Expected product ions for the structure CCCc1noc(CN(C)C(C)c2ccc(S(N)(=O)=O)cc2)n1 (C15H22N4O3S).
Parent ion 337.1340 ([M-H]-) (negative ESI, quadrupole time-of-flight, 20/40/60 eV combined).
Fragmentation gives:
s [>30%] at m/z 182.028 [C8H8NO2S-],183.035,337.136 [C15H21N4O3S-].
m [5-30%] at m/z 118.066,225.071 [C10H13N2O2S-].
CCS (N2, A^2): 186.0
